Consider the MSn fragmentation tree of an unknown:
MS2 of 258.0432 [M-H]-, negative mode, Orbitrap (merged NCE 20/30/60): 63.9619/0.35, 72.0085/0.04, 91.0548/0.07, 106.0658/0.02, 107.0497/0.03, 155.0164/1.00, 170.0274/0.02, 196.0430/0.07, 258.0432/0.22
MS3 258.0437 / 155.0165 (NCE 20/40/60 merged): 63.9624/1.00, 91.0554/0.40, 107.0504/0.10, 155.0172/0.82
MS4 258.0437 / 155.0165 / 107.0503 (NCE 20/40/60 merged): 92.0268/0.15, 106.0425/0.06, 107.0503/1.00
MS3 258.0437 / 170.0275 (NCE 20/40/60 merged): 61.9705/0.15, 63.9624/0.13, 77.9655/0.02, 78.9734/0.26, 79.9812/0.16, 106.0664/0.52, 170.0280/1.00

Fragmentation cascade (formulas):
C10H12NO5S-, minus C3H5NO3 gives C7H7O2S-, minus OS gives C7H7O-
C10H12NO5S-, minus C3H4O3 gives C7H8NO2S-
{"formula": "C10H13NO5S", "smiles": "Cc1cccc(S(=O)(=O)NC(CO)C(=O)O)c1"}
